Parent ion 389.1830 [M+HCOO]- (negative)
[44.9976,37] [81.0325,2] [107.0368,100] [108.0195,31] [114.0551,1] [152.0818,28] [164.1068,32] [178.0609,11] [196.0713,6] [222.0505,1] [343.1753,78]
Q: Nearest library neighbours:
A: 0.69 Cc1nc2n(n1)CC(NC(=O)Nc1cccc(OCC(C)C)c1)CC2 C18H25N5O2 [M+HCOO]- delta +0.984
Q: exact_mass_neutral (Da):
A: 344.1848
Q: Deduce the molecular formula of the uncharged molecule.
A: C18H24N4O3
Q: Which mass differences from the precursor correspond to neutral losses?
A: CH2O2 (formic acid from the adduct) to 343.1753
Q: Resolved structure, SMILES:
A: CCCCOc1ccc(NC(=O)Nc2cnn(C3CCOC3)c2)cc1
Q: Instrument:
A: Orbitrap ID-X
Q: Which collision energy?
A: NCE 15/20/60 merged
